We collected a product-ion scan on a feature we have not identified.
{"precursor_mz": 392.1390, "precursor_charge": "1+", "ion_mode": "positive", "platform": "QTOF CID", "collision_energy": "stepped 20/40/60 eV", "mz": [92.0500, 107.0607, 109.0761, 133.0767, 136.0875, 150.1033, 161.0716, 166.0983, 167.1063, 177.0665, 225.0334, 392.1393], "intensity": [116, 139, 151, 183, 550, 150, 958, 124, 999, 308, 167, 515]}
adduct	[M+H]+
neutral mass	391.1314
formula	C17H21N5O4S
smiles	Cn1cc(C2CN(S(=O)(=O)c3ccc4c(c3)n(C)c(=O)n4C)CCO2)cn1
